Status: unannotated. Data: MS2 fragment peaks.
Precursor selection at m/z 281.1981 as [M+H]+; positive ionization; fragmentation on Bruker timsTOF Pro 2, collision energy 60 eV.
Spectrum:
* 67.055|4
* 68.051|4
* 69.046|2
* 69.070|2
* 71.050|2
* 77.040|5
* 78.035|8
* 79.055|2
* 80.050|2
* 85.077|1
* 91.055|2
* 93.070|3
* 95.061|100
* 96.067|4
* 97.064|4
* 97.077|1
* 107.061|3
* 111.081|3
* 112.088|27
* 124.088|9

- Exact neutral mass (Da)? 280.1899
- Precursor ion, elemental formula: C14H25N4O2+
- Fragment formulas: 124.088 C6H10N3+, 112.088 C5H10N3+, 95.061 C5H7N2+, 78.035 C5H4N+, 77.040 C6H5+
- What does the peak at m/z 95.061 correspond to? C5H7N2+
- Precursor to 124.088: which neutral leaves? C8H15NO2
- Composition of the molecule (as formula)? C14H24N4O2
- RDB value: 5
- Functional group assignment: amide; secondary amine; pyrazole
- Please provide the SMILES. Cc1n[nH]c(C)c1NC(=O)CNC(C)C1CCOCC1
